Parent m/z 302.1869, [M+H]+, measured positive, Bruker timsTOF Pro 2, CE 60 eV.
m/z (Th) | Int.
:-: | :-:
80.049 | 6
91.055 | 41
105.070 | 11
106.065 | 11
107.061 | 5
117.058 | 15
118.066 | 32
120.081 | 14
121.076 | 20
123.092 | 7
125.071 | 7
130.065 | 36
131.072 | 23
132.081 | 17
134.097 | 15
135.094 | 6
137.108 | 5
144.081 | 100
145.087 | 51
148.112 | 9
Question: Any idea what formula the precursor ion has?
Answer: C17H24N3O2+
Question: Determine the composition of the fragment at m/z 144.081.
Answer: C10H10N+
Question: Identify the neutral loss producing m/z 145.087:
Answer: C7H13N2O2
Question: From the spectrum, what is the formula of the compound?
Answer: C17H23N3O2
Question: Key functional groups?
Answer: amide, lactam, aniline nitrogen, benzene ring
Question: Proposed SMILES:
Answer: c1ccc2c(c1)CN(C(=O)C1CCNC(=O)C1)C(C)CN2C
